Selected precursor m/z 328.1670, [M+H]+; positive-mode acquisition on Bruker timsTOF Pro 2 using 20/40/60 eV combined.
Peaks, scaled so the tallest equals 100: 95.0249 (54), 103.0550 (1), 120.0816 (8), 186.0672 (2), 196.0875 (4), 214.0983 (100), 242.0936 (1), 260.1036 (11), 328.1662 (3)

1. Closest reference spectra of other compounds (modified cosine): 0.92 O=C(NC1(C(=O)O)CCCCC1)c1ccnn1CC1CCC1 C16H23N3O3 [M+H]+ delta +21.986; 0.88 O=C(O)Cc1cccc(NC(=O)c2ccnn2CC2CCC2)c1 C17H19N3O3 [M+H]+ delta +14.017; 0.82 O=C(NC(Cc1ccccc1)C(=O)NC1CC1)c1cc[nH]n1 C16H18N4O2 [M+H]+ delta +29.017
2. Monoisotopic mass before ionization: 327.1583
3. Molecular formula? C18H21N3O3
4. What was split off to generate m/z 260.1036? C5H8
5. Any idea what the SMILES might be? CC(C(=O)O)c1cccc(NC(=O)c2ccnn2C2CCCC2)c1
